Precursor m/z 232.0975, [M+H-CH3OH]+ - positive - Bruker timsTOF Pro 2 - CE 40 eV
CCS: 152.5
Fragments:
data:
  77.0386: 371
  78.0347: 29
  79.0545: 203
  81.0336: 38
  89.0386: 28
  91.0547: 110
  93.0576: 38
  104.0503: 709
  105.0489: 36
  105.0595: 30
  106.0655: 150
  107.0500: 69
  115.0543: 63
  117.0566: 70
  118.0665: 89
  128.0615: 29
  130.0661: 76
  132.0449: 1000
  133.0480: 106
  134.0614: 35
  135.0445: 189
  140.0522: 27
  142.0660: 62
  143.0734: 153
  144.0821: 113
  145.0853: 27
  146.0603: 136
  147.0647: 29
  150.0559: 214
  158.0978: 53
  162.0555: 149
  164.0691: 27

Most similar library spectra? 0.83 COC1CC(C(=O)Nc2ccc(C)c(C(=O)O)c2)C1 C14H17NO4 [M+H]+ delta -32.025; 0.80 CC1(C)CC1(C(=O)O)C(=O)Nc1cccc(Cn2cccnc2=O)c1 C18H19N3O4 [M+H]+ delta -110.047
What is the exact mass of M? 263.1158
Formulas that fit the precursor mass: C14H17NO4 (+2.6 ppm), C9H17F4NO3 (+7.5 ppm), C15H18FNS (+7.8 ppm); 15 CHNOPSFCl formulas within 10 ppm
Formula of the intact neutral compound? C14H17NO4
Identify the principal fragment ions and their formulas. 132.0449 C8H6NO+, 104.0503 C7H6N+, 77.0386 C6H5+
Name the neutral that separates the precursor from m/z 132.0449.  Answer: C5H8O2
Rings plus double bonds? 7
SMILES: COC(C(=O)Nc1ccc(C)c(C(=O)O)c1)C1CC1
